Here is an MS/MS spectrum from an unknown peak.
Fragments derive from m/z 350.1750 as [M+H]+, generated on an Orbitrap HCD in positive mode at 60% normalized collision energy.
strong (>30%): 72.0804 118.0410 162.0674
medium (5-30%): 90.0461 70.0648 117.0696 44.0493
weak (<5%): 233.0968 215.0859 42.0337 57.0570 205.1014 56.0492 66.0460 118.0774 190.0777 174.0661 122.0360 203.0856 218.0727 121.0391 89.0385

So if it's [M+H]+, the molecule itself is 350.1750 - 1.0073 = 349.1677 Da.
Considering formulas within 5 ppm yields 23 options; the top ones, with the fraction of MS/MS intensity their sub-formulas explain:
C22H23NO3 -0.2 ppm, 99%
C12H21F2N7O3 +0.9 ppm, 99%
C15H20FN7O2 +4.2 ppm, 100%
Fragment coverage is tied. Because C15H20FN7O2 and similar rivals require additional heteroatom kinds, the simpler C22H23NO3 is chosen (-0.2 ppm; RDBE 12).
With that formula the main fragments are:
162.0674 C10H10O2+, loss of C12H14NO
118.0410 C8H6O+, loss of C14H18NO2
117.0696 C9H9+, loss of C13H15NO3
90.0461 C7H6+, loss of C15H18NO3
72.0804 C4H10N+, loss of C18H14O3
70.0648 C4H8N+, loss of C18H16O3
44.0493 C2H6N+, loss of C20H18O3
Suggested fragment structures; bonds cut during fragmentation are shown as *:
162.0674 *CCOC(=O)c1ccc(C*)cc1
118.0410 *Cc1ccc(C(*)=O)cc1
90.0461 *Cc1ccc(*)cc1
72.0804 *CCN(C)C
Best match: C(CN(C)C)OC(=O)c1ccc(COc2cccc3ccccc23)cc1 [C22H23NO3]
